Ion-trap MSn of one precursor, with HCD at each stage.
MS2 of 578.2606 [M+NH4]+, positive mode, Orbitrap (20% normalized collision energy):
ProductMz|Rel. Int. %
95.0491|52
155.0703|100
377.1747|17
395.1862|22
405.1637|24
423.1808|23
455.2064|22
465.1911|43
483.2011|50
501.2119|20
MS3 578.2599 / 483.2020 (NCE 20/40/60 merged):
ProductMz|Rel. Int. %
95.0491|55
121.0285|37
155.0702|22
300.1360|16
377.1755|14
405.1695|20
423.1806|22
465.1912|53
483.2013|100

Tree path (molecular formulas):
C29H40NO11+, minus C2H9NO3 gives C27H31O8+
Q: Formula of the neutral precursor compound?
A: C29H36O11
Q: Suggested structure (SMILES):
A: COC(=O)C(O)C1C(C)(C)C(OC(C)=O)C2(O)C(=O)C1(C)C1CCC3(C)C(c4ccoc4)OC(=O)CC3C13OC23
